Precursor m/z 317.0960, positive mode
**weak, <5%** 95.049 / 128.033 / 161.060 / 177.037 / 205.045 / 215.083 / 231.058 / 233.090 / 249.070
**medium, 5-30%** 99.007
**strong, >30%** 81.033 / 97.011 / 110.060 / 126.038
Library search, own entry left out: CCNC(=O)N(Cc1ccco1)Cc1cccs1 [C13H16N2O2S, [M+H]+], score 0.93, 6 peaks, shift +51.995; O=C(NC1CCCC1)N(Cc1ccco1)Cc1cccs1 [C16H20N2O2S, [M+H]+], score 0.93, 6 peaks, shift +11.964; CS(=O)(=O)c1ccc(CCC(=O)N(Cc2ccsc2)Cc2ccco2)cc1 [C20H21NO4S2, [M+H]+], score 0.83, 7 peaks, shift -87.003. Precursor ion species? [M+H]+. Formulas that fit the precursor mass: C11H19F2O6P (0.0 ppm), C11H19F3N2OS2 (-1.2 ppm), C16H16N2O3S (+1.8 ppm), C15H19Cl2FN2 (-7.0 ppm); 64 CHNOPSFCl formulas within 10 ppm. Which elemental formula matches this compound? C16H16N2O3S. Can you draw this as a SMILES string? O=C(NCc1ccco1)N(Cc1ccco1)Cc1cccs1. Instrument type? Bruker timsTOF Pro 2. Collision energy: 20 eV. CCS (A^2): 167.2.
